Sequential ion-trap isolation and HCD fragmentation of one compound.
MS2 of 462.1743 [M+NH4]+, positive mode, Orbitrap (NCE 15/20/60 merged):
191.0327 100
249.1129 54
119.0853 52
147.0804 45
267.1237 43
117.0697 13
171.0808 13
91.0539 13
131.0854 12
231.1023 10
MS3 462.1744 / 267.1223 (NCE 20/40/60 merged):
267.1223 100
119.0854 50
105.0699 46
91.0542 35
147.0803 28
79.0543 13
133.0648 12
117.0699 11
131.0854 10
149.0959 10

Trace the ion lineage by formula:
C24H29FNO5S+, minus C10H10FNS gives C14H19O5+
FORMULA: C24H25FO5S
CLASS: Organic oxygen compounds > Organooxygen compounds > Carbohydrates and carbohydrate conjugates
SMILES: c1cc(-c2ccc(Cc3cc(C4OC(CO)C(O)C(O)C4O)ccc3C)s2)ccc1F
NAME: Canagliflozin
